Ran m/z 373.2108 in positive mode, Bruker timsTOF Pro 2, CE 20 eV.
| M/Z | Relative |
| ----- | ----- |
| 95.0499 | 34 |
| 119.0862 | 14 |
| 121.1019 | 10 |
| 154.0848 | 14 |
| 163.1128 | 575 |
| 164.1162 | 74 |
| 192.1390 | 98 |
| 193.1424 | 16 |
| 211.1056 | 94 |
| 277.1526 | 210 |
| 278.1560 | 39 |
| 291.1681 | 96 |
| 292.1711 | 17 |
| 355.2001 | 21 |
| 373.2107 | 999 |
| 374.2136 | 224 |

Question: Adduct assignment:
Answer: [M+H]+
Question: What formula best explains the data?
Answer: C19H27F3N2O2
Question: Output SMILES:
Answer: Cc1ccc(C2CCCCCN2CC(=O)N2CCCC(C(F)(F)F)C2)o1
